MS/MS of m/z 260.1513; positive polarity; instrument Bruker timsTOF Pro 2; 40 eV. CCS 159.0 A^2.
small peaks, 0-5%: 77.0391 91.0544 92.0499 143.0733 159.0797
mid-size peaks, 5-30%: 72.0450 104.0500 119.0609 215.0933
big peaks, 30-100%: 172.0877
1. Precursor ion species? [M+H]+
2. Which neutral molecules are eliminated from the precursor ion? C2H7N (dimethylamine or ethylamine) to 215.0933
3. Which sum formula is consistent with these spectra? C13H17N5O
4. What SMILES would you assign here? CN(C)C(=O)NCCc1nc(-c2ccccc2)n[nH]1
